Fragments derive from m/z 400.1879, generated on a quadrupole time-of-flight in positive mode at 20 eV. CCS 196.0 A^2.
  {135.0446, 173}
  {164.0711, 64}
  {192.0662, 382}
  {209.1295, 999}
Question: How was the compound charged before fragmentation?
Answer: [M+H]+
Question: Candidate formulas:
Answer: C11H23F6N7O2 (-2.8 ppm), C21H25N3O5 (+3.0 ppm), C11H26ClF4N7O2 (+8.4 ppm); 90 CHNOPSFCl formulas within 10 ppm
Question: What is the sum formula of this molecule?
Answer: C21H25N3O5
Question: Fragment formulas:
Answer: 209.1295 C11H17N2O2+; 192.0662 C10H10NO3+; 164.0711 C9H10NO2+; 135.0446 C8H7O2+
Question: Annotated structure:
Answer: c1(C(=O)NC2CCN(C(=O)CNC(=O)c3ccccc3OC)CC2)ccoc1C
